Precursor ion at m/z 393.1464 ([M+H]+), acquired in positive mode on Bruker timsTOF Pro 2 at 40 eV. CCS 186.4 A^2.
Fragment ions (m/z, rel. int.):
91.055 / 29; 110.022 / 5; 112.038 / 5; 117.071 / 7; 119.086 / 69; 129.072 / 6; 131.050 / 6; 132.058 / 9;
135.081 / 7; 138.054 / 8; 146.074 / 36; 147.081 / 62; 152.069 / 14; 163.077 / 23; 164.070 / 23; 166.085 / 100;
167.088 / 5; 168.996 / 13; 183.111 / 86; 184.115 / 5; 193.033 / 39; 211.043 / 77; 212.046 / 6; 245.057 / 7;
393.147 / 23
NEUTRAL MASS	392.1381
PRECURSOR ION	C17H24F3N2O3S+
FORMULA	C17H23F3N2O3S
SMILES	C1CC(CNS(=O)(=O)c2cccc3c2OC(C)(C)C3)CN1CC(F)(F)F
